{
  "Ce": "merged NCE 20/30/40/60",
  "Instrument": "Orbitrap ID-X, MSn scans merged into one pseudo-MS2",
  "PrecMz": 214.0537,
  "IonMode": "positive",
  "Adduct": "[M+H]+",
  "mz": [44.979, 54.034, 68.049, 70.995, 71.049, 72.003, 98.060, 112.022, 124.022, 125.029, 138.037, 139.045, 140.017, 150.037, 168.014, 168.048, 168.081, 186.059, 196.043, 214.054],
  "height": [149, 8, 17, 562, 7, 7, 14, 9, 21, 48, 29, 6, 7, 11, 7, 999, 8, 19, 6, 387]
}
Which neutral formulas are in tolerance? C9H11NO3S (+2.2 ppm), C9H9ClFN3 (-2.3 ppm), C6H12FNO4S (-3.2 ppm); 5 CHNOPSFCl formulas within 5 ppm
What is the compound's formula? C9H11NO3S
Elemental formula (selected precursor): C9H12NO3S+
What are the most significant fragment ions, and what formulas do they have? 168.048 C8H10NOS+; 125.029 C6H7NS+
Structure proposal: O=C(O)Cc1csc(C2CCOC2)n1
